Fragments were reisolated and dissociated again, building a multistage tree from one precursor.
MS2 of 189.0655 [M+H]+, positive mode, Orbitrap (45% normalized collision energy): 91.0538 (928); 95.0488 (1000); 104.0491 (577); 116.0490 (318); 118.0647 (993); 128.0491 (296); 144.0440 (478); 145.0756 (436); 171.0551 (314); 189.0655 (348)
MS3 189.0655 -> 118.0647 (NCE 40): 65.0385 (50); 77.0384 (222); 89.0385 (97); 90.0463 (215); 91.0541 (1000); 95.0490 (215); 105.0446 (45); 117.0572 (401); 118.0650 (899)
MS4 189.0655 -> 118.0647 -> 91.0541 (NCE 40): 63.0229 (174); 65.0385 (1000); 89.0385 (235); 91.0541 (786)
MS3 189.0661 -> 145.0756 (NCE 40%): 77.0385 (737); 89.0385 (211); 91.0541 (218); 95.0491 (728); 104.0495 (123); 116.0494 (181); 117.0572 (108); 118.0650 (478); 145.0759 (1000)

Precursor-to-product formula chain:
C10H9N2O2+ -(CO2)-> C9H9N2+
FORMULA	C10H8N2O2
NAME	1-Phenyl-1H-pyrazole-4-carboxylic acid
SMILES	O=C(O)c1cnn(-c2ccccc2)c1
